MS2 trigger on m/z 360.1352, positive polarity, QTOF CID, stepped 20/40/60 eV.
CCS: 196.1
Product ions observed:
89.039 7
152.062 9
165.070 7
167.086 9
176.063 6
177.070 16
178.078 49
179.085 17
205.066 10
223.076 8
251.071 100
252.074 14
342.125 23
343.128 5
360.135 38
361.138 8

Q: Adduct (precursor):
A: [M+H]+
Q: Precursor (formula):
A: C21H18N3O3+
Q: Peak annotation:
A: 342.125 C21H16N3O2+; 251.071 C16H11O3+; 178.078 C14H10+
Q: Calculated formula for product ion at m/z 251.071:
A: C16H11O3+
Q: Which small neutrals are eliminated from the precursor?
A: H2O (water) to 342.125
Q: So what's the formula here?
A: C21H17N3O3
Q: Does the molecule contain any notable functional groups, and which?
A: lactone, amide, benzene ring, pyrimidine
Q: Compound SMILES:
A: O=C(NCc1ncccn1)c1ccc2c(c1)CC(c1ccccc1)OC2=O
Q: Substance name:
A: 1-oxo-3-phenyl-N-[(pyrimidin-2-yl)methyl]-3,4-dihydro-1H-2-benzopyran-6-carboxamide
